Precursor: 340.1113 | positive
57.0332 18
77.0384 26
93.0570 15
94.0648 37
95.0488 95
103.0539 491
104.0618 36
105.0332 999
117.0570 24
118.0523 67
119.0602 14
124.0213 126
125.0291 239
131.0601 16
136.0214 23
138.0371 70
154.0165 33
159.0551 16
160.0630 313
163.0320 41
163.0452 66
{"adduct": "[M+H]+", "candidate_formulas": "C18H17N3O2S (-0.4 ppm), C26H13N (-2.3 ppm), C12H23Cl2N5S (-3.2 ppm); 36 CHNOPSFCl formulas within 5 ppm", "formula": "C18H17N3O2S", "precursor_ion": "C18H18N3O2S+", "rdbe": "12", "groups": "amide; thioether; benzene ring", "smiles": "CCC(=O)Nc1ccc(SCc2nnc(-c3ccccc3)o2)cc1", "name": "N-(4-{[(5-PHENYL-1,3,4-OXADIAZOL-2-YL)METHYL]SULFANYL}PHENYL)PROPANAMIDE", "instrument": "Orbitrap ID-X", "collision_energy": "60% (normalized)"}
